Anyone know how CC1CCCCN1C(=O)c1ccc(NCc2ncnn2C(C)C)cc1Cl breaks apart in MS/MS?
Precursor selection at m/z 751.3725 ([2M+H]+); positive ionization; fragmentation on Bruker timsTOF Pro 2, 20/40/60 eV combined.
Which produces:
376.190 100 C19H27ClN5O+
334.144 11 C16H21ClN5O+
277.085 8 C13H14ClN4O+
265.111 4 C14H18ClN2O+
235.038 4 C10H8ClN4O+
126.092 3 C7H12NO+
253.110 3 C13H18ClN2O+
